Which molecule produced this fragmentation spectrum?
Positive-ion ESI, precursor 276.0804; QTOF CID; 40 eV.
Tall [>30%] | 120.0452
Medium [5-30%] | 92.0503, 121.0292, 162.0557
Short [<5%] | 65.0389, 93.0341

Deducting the [M+H]+ adduct from the precursor gives 276.0804 - 1.0073 = 275.0731 Da.
With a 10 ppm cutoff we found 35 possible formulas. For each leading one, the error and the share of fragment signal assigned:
C13H13N3O2S +1.0 ppm, 100%
C8H14ClN7S +4.1 ppm, 100%
C10H11F2N3O4 +4.9 ppm, 100%
C10H12ClF2N5 -6.6 ppm, 100%
C10H15Cl2N5 +9.7 ppm, 100%
Coverage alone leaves C13H13N3O2S and C10H15Cl2N5 tied. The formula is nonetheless C13H13N3O2S (+1.0 ppm, RDBE 9).
Interpreting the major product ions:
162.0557 C9H8NO2+, loss of C4H6N2S
120.0452 C7H6NO+, loss of C6H8N2OS
92.0503 C6H6N+, loss of C7H8N2O2S
The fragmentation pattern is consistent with c1(NC(=O)c2ccc(NC(C)=O)cc2)ncc(C)s1, formula C13H13N3O2S.
